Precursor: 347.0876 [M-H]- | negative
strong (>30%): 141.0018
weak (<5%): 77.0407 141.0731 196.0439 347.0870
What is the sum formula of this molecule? C17H17FN2O3S. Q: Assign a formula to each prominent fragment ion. 141.0018 C6H5O2S-. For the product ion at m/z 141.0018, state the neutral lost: C11H11FN2O. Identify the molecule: N-(3-fluorophenyl)-2-[N-(prop-2-en-1-yl)benzenesulfonamido]acetamide. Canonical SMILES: C=CCN(CC(=O)Nc1cccc(F)c1)S(=O)(=O)c1ccccc1. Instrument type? Bruker timsTOF Pro 2. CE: 20 eV. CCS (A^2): 174.7.
